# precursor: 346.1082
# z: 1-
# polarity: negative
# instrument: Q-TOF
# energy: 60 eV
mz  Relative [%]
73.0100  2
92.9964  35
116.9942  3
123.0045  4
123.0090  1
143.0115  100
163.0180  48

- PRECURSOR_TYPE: [M-H]-
- Computed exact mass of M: 347.1145
- Predicted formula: C16H17F4NO3
- What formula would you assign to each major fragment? 163.0180 C7H3F4-, 143.0115 C7H2F3-, 123.0045 C7HF2-
- Annotation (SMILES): C(F)(F)(F)c1cc(F)cc(C(=O)N2CCCC(CC(=O)O)CC2)c1
